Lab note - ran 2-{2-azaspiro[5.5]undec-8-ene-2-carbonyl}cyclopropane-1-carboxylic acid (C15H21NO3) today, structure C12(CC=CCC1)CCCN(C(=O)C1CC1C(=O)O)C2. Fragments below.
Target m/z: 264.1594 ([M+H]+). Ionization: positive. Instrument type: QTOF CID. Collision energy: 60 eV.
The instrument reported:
faint [<5%]: m/z 65.0393, 84.0446, 113.0234
moderate [5-30%]: m/z 67.0551, 94.0290, 95.0130, 96.0810, 105.0699, 107.0861, 122.0967, 124.0393
intense [>30%]: m/z 77.0391, 79.0548, 81.0706, 91.0547, 93.0704
